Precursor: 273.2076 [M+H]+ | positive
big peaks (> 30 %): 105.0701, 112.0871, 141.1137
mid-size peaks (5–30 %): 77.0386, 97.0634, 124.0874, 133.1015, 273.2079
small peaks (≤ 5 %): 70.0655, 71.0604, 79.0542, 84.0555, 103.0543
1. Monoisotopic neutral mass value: 272.2001
2. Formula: C16H24N4
3. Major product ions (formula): 141.1137 C6H13N4+, 133.1015 C10H13+, 124.0874 C6H10N3+, 112.0871 C5H10N3+, 105.0701 C8H9+
4. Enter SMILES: n1nc(CC)n(C)c1CNC(CC)c1ccc(C)cc1
5. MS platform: Bruker timsTOF Pro 2
6. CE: 20/40/60 eV combined
7. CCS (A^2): 162.4
